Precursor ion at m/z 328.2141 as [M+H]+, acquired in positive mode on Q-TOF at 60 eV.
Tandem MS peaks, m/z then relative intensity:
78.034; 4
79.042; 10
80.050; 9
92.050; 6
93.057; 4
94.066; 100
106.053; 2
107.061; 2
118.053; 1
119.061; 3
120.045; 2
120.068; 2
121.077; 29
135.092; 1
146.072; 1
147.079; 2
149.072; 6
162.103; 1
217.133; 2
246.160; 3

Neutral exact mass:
327.2059
Can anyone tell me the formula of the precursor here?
C18H26N5O+
Fragmentation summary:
149.072 C8H9N2O+, 121.077 C7H9N2+, 94.066 C6H8N+, 93.057 C6H7N+, 92.050 C6H6N+, 80.050 C5H6N+, 79.042 C5H5N+, 78.034 C5H4N+
What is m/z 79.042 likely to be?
C5H5N+
Proposed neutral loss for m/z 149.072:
C10H17N3
Which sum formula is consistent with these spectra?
C18H25N5O
What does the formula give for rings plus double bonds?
9
Does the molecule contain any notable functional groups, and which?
amide; aniline nitrogen; pyridine; piperidine; pyrazole
Any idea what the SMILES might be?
Cc1cnn(CC2CCCCN2C(=O)c2ccnc(N(C)C)c2)c1
